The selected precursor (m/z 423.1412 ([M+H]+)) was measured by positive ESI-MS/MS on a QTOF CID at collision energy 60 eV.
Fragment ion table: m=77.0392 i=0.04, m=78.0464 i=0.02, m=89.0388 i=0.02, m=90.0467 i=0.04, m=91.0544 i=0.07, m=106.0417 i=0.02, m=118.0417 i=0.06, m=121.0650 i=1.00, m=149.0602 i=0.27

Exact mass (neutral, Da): 422.1334
Precursor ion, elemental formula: C20H27N2O4S2+
State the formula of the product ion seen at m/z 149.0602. C9H9O2+
Diagnostic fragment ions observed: 91.0544 = benzyl/tropylium; 77.0392 = phenyl
Which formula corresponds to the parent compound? C20H26N2O4S2
Number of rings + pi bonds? 9
Candidate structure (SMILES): COC(=O)c1ccc(CSc2ccc(S(=O)(=O)N(C(C)C)C(C)C)cn2)cc1
Library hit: methyl 4-[({5-[bis(propan-2-yl)sulfamoyl]pyridin-2-yl}sulfanyl)methyl]benzoate
